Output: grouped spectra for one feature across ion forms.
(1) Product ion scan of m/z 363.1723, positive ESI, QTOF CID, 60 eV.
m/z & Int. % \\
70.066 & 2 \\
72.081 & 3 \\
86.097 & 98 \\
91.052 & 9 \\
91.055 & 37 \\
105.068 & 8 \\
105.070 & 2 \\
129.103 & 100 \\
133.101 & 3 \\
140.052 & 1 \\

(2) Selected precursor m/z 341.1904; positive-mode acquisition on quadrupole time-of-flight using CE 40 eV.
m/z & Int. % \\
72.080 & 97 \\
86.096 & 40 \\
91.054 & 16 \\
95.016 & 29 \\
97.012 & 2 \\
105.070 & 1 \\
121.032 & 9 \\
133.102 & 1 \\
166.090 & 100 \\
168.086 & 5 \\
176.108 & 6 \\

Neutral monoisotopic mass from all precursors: 340.1831 from 363.1723 as [M+Na]+; 340.1831 from 341.1904 as [M+H]+.
Q: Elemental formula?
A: C17H28N2O3S
Q: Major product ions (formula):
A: from the [M+Na]+ precursor, 129.103 C6H13N2O+; 86.097 C5H12N+
Q: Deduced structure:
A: CCN(C(=O)NCC(C)(C)c1ccccc1)C(C)CS(C)(=O)=O
